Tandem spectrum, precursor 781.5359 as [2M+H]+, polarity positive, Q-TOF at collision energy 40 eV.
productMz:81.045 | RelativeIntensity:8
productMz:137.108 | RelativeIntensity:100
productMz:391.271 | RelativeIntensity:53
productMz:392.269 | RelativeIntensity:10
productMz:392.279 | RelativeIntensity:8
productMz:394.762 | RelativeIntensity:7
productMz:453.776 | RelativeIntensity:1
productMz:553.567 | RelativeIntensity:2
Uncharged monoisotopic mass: 390.2631. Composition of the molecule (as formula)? C21H34N4O3. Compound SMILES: CC(C)(C)n1cc(CN2CCN(C(=O)CC3CCC(C(=O)O)CC3)CC2)cn1.
